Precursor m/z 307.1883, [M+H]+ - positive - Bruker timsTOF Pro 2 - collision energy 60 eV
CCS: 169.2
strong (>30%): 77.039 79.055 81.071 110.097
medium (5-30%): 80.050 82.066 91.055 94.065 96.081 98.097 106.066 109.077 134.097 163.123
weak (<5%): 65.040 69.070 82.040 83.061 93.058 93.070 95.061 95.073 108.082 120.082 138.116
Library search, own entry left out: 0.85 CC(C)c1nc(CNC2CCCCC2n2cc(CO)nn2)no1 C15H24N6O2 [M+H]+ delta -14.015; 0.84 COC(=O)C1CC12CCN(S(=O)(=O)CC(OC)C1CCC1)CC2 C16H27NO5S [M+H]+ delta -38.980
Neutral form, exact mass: 306.1804
Candidate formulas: C11H23FN6O3 (-1.8 ppm), C14H22N6O2 (+2.0 ppm), C19H27FS (-2.4 ppm), C13H27ClN4O2 (-4.0 ppm), C12H21F3N6 (+9.9 ppm); 20 CHNOPSFCl formulas within 10 ppm
Formula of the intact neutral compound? C14H22N6O2
What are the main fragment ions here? 110.097 C7H12N+; 98.097 C6H12N+; 94.065 C6H8N+; 91.055 C7H7+; 82.066 C5H8N+; 81.071 C6H9+; 79.055 C6H7+; 77.039 C6H5+
Proposed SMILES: CCc1noc(CNC2CCCCC2n2cc(CO)nn2)n1
Known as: {1-[(1R,2S)-2-{[(3-ethyl-1,2,4-oxadiazol-5-yl)methyl]amino}cyclohexyl]-1H-1,2,3-triazol-4-yl}methanol
